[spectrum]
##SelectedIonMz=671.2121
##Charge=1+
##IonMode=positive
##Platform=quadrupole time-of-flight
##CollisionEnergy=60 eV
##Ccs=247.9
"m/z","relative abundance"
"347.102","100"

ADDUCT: [2M+Na]+
FORMULA: C18H16N2O4
